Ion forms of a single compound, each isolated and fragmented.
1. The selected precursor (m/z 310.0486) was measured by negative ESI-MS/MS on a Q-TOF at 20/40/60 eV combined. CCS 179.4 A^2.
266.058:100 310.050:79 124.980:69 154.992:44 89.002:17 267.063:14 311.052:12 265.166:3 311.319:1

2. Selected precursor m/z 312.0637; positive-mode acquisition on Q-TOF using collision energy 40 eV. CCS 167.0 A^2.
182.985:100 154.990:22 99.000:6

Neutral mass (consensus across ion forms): 311.0559 from 310.0486 as [M-H]-, 311.0564 from 312.0637 as [M+H]+
Anyone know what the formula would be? C14H14ClNO5
Fragmentation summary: from the [M+H]+ precursor, 182.985 C8H4ClO3+, 154.990 C7H4ClO2+, 99.000 C5H4Cl+
Candidate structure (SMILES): O1COc2c(Cl)cc(C(=O)N3CCCC(C(=O)O)C3)cc21
What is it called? 1-(7-chloro-1,3-dioxaindane-5-carbonyl)piperidine-3-carboxylic acid
